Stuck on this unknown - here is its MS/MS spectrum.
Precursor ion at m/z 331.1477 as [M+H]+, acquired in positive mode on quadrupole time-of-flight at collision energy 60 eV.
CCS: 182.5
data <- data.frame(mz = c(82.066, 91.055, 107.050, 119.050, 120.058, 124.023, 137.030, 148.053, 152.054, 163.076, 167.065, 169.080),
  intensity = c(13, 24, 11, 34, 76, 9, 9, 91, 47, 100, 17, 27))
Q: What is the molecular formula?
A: C18H22N2O2S
Q: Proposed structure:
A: CC(C)c1ccc(C(=O)N2CCC(c3nccs3)CC2)c(O)c1
